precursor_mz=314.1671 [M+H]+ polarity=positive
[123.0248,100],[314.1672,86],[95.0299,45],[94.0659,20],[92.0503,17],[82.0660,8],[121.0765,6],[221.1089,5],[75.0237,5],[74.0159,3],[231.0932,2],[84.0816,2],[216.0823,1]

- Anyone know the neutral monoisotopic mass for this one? 313.1590
- Top-ranked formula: C18H20FN3O
- What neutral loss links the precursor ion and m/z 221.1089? C6H7N
- Please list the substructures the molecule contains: amide; secondary amine; benzene ring; pyridine; pyrrolidine; aryl fluoride
- Annotation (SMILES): c1(CN(CC2CCNC2)C(=O)c2ccc(F)cc2)cccnc1
- Instrument: Bruker timsTOF Pro 2
- Which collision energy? 20/40/60 eV combined
- CCS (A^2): 176.2
